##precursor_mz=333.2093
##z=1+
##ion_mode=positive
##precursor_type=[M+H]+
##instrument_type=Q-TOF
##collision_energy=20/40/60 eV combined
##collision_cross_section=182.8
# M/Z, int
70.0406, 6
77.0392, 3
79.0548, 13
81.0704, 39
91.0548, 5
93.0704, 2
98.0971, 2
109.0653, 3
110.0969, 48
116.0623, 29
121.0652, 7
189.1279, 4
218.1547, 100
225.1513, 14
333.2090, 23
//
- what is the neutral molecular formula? C18H25FN4O
- Identify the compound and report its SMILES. Cc1cccc(OC2CCCCC2NCc2ncnn2CCF)c1
